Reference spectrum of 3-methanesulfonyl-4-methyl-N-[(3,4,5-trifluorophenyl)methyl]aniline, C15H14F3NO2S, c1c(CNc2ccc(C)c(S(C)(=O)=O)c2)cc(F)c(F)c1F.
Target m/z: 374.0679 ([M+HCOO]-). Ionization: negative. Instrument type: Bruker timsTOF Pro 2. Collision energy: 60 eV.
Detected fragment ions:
mz <- c(78.986, 90.999, 111.005, 131.011)
rel <- c(7, 8, 100, 44)
Collision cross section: 181.3
